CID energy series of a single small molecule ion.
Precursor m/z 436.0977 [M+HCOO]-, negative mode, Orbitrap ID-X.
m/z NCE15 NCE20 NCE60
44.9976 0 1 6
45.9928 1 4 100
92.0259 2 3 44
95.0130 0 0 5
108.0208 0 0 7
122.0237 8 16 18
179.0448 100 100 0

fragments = 45.9928 NO2-
formula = C21H17N3O3S
smiles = CN(C(=O)c1ccccc1[N+](=O)[O-])C(c1cccs1)c1c[nH]c2ccccc12
